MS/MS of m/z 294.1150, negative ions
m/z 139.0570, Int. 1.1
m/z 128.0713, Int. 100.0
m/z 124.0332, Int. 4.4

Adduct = [M-H]-
Neutral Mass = 295.1220
Candidate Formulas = C15H18FNO4 (+1.0 ppm), C12H23Cl2N3O (+1.6 ppm), C13H20F3NOS (+1.7 ppm), C13H18ClN5O (+7.8 ppm); 27 CHNOPSFCl formulas within 10 ppm
Formula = C15H18FNO4
Smiles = c1cc(CC(=O)N2CCCC(C(=O)O)C2)cc(F)c1OC
Instrument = Bruker timsTOF Pro 2
Collision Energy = stepped 20/40/60 eV
Ccs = 190.0
